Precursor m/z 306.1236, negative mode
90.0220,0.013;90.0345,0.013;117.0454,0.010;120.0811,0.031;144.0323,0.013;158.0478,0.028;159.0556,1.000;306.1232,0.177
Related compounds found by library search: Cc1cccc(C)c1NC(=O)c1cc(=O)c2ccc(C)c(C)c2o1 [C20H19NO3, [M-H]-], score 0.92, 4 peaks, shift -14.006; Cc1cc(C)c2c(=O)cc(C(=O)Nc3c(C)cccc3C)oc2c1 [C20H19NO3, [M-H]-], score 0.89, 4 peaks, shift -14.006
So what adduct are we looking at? [M-H]-
Which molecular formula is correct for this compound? C18H17N3O2
What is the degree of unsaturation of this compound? 12
Putative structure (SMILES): Cc1ccc2c(=O)c(C(=O)Nc3ccc(C)c(C)c3)c[nH]c2n1
Instrument: Orbitrap ID-X, MSn scans merged into one pseudo-MS2
CE: merged NCE 20/40/45/60
